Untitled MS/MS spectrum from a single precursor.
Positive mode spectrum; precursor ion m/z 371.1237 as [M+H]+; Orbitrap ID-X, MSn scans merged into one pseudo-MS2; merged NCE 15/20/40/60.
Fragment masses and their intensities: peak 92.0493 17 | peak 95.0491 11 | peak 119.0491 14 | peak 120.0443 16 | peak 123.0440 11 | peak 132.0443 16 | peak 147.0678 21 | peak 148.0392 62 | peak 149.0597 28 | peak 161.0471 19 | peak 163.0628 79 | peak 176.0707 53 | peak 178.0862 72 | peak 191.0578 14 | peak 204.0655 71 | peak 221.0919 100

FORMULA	C19H18N2O6
CLASS	Carboxylic acids and derivatives
SMILES	COc1ccc(OC)c2[nH]c(C(=O)NC(C(=O)O)c3ccc(O)cc3)cc12
NAME	(2R)-(((4,7-dimethoxy-1H-indol-2-yl)carbonyl)amino)(4-hydroxyphenyl)ethanoic acid
